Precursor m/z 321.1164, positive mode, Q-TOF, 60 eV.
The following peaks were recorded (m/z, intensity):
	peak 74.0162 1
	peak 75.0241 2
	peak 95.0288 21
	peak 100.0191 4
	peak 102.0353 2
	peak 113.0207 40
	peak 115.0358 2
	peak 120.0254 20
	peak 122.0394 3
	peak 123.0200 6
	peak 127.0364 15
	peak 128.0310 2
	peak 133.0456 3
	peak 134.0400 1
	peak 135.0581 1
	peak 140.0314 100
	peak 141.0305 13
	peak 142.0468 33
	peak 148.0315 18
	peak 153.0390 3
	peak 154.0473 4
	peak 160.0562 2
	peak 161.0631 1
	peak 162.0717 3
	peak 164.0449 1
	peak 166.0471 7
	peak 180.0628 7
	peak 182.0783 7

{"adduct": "[M+H]+", "formula": "C15H14F2N4O2", "name": "N-[1-(2,4-difluorophenyl)pyrrolidin-3-yl]-6-oxo-1,6-dihydropyridazine-3-carboxamide", "smiles": "O=C(NC1CCN(c2ccc(F)cc2F)C1)c1ccc(=O)[nH]n1"}
